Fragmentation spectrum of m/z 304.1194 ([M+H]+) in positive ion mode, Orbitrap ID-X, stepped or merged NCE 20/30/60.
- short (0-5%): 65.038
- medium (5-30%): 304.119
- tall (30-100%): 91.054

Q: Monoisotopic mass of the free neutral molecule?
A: 303.1120
Q: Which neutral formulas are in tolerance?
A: C17H13N5O (+0.4 ppm), C9H15ClFN9 (-0.6 ppm), C13H18FNO6 (+1.0 ppm), C14H22FNOS2 (-1.9 ppm); 18 CHNOPSFCl formulas within 5 ppm
Q: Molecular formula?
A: C17H13N5O
Q: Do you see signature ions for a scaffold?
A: 91.054 = benzyl/tropylium
Q: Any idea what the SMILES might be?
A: O=c1c2nnn(Cc3ccccc3)c2ncn1-c1ccccc1
